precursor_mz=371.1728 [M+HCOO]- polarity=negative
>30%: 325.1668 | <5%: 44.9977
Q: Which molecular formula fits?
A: C18H22N4O2
Q: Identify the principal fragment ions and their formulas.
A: 325.1668 C18H21N4O2-
Q: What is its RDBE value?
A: 10
Q: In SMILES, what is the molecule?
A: c1cnn(CC2CC(O)C(NC(=O)c3ccnc4c3CCC4)C2)c1
Q: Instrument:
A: Orbitrap ID-X
Q: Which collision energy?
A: NCE 15%
